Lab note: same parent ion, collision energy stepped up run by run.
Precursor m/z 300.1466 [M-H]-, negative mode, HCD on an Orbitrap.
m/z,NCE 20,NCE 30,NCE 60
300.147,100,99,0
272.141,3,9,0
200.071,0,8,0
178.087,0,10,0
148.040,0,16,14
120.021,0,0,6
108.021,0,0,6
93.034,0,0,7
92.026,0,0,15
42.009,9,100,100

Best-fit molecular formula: C15H19N5O2
Give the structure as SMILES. n1nc(C2CCN(C(=O)c3ccc(OC(C)C)cc3)C2)n[nH]1
